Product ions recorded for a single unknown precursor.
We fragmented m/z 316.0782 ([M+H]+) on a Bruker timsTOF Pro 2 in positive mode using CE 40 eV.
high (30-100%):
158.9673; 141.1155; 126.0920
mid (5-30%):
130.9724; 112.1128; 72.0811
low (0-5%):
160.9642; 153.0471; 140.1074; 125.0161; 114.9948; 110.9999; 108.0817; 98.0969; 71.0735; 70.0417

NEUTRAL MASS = 315.0696
PRECURSOR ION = C14H19ClNO3S+
FRAGMENTS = 158.9673 C6H4ClOS+; 141.1155 C8H15NO+; 130.9724 C5H4ClS+; 126.0920 C7H12NO+; 112.1128 C7H14N+
DIAGNOSTIC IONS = 125.0161 = chlorobenzyl
FORMULA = C14H18ClNO3S
RDBE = 6
GROUPS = amide; benzene ring; aryl chloride
SMILES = C=C(C)CNC(=O)C(C)(C)S(=O)(=O)c1ccc(Cl)cc1
